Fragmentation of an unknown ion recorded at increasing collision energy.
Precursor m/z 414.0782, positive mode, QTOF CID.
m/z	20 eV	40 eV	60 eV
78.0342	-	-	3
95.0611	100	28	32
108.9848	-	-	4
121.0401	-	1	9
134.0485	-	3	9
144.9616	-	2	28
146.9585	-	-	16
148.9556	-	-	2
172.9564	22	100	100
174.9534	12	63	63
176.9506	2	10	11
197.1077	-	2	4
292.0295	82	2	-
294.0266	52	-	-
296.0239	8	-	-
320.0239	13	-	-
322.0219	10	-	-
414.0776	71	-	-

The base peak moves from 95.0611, C5H7N2+, at the lowest energy to 172.9564, C7H3Cl2O+, at the highest.
1. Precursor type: [M+H]+
2. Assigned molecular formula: C21H17Cl2N3O2
3. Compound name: 2-[(2,4-dichlorophenyl)formamido]-3-phenyl-N-(pyridin-3-yl)propanamide
4. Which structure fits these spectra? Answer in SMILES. O=C(NC(Cc1ccccc1)C(=O)Nc1cccnc1)c1ccc(Cl)cc1Cl
